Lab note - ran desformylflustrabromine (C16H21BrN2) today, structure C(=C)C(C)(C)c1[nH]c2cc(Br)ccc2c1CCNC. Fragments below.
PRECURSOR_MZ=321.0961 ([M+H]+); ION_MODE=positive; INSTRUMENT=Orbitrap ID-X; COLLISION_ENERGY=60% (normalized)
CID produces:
44.0496	29
69.0699	21
155.0732	11
167.0733	17
168.0811	21
169.0889	12
181.0890	100
182.0968	15
196.1124	74
207.9761	35
209.1204	13
260.0074	35
